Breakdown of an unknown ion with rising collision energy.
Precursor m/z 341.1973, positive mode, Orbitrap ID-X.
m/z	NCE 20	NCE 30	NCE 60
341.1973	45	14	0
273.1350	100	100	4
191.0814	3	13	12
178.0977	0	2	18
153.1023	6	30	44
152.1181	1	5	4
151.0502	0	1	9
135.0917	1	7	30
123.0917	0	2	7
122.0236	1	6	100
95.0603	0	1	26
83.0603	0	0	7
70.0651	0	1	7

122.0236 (C6H4NO2+) becomes the base peak at high energy, while 273.1350 (C14H17N4O2+) holds that role at low energy.
State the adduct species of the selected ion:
[M+H]+
What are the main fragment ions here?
273.1350 C14H17N4O2+; 191.0814 C10H11N2O2+; 178.0977 C9H12N3O+; 135.0917 C8H11N2+; 122.0236 C6H4NO2+; 95.0603 C5H7N2+
Assigned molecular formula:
C19H24N4O2
In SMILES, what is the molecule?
Cc1cnn(CC2CN(C(=O)c3ccc(OC4CCCC4)nc3)C2)c1
Which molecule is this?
2-(cyclopentyloxy)-5-{3-[(4-methyl-1H-pyrazol-1-yl)methyl]azetidine-1-carbonyl}pyridine
